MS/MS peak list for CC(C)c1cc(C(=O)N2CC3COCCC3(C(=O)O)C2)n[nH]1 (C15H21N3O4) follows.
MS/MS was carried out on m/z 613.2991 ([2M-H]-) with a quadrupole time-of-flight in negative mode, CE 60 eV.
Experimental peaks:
mz,intensity
109.077,6
152.083,39
232.145,8
262.156,100
306.145,67
CCS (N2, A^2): 246.1
